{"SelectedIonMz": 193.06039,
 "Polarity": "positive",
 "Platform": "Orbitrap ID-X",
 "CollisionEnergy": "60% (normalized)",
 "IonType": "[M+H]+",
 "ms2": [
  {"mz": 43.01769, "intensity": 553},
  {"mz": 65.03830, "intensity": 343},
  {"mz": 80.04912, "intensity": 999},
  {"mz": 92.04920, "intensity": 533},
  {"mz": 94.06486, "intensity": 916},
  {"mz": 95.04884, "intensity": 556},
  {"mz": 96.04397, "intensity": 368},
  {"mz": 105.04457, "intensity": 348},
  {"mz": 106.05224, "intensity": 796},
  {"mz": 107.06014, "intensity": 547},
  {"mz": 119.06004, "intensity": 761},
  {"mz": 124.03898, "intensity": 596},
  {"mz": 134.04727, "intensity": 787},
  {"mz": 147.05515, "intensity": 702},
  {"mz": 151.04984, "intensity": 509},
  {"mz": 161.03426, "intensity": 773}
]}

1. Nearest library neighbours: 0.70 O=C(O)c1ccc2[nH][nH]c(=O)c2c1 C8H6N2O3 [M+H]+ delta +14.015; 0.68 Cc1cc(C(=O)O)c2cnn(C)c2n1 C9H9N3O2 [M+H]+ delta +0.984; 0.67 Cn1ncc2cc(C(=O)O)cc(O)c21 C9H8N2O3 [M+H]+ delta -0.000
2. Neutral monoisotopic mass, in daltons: 192.0535
3. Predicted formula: C9H8N2O3
4. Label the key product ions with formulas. 161.03426 C8H5N2O2+; 147.05515 C8H7N2O+; 134.04727 C7H6N2O+; 119.06004 C7H7N2+; 106.05224 C6H6N2+
5. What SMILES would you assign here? Cn1c(=O)[nH]c2ccc(C(=O)O)cc21
